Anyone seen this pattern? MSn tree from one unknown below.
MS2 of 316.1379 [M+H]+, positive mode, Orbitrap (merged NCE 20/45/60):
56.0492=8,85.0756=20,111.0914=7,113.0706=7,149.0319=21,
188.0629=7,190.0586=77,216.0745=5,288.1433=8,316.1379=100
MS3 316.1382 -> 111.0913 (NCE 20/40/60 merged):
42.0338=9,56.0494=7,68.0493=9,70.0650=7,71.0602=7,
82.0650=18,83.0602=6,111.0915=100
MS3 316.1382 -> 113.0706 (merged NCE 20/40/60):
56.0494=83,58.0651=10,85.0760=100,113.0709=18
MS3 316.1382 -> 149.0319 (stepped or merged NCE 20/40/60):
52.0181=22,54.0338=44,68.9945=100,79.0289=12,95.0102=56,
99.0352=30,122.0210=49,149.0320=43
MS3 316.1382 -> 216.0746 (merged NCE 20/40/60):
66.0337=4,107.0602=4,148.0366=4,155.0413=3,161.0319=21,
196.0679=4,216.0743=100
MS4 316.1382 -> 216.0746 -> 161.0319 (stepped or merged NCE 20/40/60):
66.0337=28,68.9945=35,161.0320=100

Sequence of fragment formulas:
C13H17F3N5O+ -(C7H6F3N3O)-> C6H11N2+
C13H17F3N5O+ -(C8H8F3N3)-> C5H9N2O+
C13H17F3N5O+ -(C8H13N3O)-> C5H4F3N2+
C13H17F3N5O+ -(C4H8N2O)-> C9H9F3N3+ -(C3H5N)-> C6H4F3N2+
{"formula": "C13H16F3N5O", "smiles": "Cc1nc(N2CC(N3CCNC(=O)C3)C2)cc(C(F)(F)F)n1"}
